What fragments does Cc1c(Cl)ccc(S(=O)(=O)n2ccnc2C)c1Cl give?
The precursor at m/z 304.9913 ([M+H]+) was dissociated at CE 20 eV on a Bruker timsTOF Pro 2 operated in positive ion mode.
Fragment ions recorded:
productMz: [158.9771, 174.9718, 186.9830, 206.9438, 222.9385, 304.9919]
rel_int: [18.2, 13.3, 9.3, 4.8, 82.9, 100.0]
ann: [null, null, null, "C7H5Cl2OS+", "C7H5Cl2O2S+", "C11H11Cl2N2O2S+"]
